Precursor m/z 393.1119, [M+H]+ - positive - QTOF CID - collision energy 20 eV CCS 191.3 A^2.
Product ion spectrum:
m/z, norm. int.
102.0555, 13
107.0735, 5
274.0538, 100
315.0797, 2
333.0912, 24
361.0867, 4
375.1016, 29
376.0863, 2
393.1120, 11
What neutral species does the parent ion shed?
H2O (water) to 375.1016
Predicted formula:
C18H20N2O6S
Compute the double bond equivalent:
10
Which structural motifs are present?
ester, amide, alcohol, methoxy, aniline nitrogen, sulfonamide, benzene ring
Annotated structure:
COC(=O)C(CO)NC(=O)c1cccc(S(=O)(=O)Nc2cccc(C)c2)c1
